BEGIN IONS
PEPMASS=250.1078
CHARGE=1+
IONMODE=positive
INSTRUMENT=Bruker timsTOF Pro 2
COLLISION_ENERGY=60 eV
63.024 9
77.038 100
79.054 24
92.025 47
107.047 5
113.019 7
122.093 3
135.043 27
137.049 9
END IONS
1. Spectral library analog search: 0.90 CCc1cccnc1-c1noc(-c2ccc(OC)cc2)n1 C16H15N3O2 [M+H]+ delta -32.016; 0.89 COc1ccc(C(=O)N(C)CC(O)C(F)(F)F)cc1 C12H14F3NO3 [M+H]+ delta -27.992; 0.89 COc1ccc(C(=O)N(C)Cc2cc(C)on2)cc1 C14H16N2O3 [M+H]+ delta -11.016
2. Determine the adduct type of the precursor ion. [M+H]+
3. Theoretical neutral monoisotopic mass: 249.1001
4. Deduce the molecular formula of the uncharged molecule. C13H15NO4
5. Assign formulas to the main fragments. 135.043 C8H7O2+; 92.025 C6H4O+; 79.054 C6H7+; 77.038 C6H5+; 63.024 C5H3+
6. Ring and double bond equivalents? 7
7. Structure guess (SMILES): C1(N(CC(=O)O)C(=O)c2ccc(OC)cc2)CC1
8. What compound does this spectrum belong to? 2-[N-cyclopropyl-1-(4-methoxyphenyl)formamido]acetic acid
